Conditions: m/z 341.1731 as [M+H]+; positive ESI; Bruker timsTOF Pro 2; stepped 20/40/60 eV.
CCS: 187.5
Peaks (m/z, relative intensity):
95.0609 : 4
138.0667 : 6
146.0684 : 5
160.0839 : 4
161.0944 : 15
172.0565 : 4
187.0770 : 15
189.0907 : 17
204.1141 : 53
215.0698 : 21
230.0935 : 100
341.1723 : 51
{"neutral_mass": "340.1648", "precursor_ion": "C17H21N6O2+", "fragments": "230.0935 C12H12N3O2+; 204.1141 C11H14N3O+; 138.0667 C6H8N3O+; 95.0609 C5H7N2+", "formula": "C17H20N6O2", "rdbe": "11", "groups": "methoxy; urea; benzene ring; pyrazole", "smiles": "COc1cccc(-c2cc(NC(=O)NCc3ccnn3C)n(C)n2)c1"}
